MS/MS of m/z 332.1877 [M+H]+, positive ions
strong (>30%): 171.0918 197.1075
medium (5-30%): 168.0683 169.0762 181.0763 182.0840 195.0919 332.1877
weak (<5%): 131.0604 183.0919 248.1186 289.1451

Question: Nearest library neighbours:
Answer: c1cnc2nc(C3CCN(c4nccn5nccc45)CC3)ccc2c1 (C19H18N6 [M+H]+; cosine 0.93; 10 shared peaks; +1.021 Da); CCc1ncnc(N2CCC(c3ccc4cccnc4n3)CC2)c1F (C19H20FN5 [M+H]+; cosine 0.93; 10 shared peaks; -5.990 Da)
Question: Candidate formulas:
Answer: C9H26FN7O3S (+0.7 ppm), C20H21N5 (+2.2 ppm), C19H26ClN3 (-3.3 ppm), C12H25N7O2S (+4.2 ppm), C14H23F2N5O2 (-4.7 ppm); 13 CHNOPSFCl formulas within 5 ppm
Question: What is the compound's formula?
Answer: C20H21N5
Question: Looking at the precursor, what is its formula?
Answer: C20H22N5+
Question: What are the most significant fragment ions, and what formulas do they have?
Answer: 197.1075 C13H13N2+; 195.0919 C13H11N2+; 183.0919 C12H11N2+; 182.0840 C12H10N2+; 181.0763 C12H9N2+; 171.0918 C11H11N2+; 169.0762 C11H9N2+; 168.0683 C11H8N2+
Question: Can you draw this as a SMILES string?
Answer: c1cnc2nc(C3CCN(c4ccnc(C5CC5)n4)CC3)ccc2c1
Question: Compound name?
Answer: 2-[1-(2-cyclopropylpyrimidin-4-yl)piperidin-4-yl]-1,8-naphthyridine
Question: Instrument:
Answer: Orbitrap ID-X
Question: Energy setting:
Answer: NCE 60
